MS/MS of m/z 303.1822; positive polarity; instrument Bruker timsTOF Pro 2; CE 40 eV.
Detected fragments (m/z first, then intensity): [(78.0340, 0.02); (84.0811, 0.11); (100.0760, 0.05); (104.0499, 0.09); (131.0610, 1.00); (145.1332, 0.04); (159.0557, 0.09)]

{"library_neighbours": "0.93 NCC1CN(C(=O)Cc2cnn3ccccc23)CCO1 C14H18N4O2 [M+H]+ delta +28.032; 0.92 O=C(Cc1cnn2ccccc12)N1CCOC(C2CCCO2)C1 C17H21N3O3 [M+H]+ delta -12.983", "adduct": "[M+H]+", "candidate_formulas": "C9H22N10S (-0.1 ppm), C16H22N4O2 (+2.1 ppm), C13H26ClF3N2 (+4.2 ppm), C11H20F2N8 (-9.8 ppm); 16 CHNOPSFCl formulas within 10 ppm", "formula": "C16H22N4O2", "fragments": "159.0557 C9H7N2O+, 145.1332 C7H17N2O+, 131.0610 C8H7N2+, 100.0760 C5H10NO+, 84.0811 C5H10N+", "smiles": "C1C(CN(C)C)OCCN1C(=O)Cc1cnn2ccccc12"}
